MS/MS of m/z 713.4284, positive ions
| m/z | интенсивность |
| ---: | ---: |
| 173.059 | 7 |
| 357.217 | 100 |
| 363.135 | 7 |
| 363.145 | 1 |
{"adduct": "[2M+H]+", "formula": "C21H28N2O3", "rdbe": "9", "smiles": "Cc1cc2occ(C(=O)N3CCN(C4CCOCC4)CC3C)c2cc1C", "instrument": "Bruker timsTOF Pro 2", "collision_energy": "40 eV", "ccs": "268.1"}
